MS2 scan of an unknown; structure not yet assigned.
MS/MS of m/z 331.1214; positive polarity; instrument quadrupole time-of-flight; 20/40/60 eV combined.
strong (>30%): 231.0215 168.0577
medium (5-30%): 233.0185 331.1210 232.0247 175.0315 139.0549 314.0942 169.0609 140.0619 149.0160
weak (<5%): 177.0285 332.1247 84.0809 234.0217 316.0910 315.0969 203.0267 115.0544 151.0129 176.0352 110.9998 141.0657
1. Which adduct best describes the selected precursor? [M+H]+
2. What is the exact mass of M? 330.1135
3. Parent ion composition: C18H20ClN2O2+
4. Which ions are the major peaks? 314.0942 C18H17ClNO2+, 231.0215 C13H8ClO2+, 175.0315 C11H8Cl+, 140.0619 C11H8+, 139.0549 C11H7+, 84.0809 C5H10N+
5. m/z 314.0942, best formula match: C18H17ClNO2+
6. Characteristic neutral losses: H3N (ammonia) to 314.0942
7. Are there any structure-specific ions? 84.0809 = tetrahydropyridinium (piperidine type)
8. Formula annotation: C18H19ClN2O2
9. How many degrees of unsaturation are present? 10
10. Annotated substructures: amide, primary amine, benzene ring, piperidine, aryl chloride
11. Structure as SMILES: NC1CCCN(C(=O)c2ccc(Oc3cccc(Cl)c3)cc2)C1
